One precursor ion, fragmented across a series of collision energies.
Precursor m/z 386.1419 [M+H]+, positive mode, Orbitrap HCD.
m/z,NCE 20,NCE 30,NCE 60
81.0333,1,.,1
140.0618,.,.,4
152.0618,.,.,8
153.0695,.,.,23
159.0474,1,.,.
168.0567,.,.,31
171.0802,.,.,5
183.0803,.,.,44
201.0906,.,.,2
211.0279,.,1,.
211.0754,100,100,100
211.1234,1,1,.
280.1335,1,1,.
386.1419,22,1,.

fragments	211.0754 C14H11O2+, 183.0803 C13H11O+, 168.0567 C12H8O+, 153.0695 C12H9+
formula	C21H23NO4S
smiles	COC(=O)CSC1CCN(C(=O)c2ccc(-c3cccc(OC)c3)cc2)C1
